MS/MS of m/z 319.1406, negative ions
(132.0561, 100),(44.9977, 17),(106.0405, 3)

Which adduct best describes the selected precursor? [M+HCOO]-. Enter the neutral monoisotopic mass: 274.1430. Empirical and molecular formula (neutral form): C14H18N4O2. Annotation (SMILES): CC1(NC(=O)Nc2ccn3ccnc3c2)CCCOC1. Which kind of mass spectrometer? Orbitrap ID-X. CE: NCE 60%.
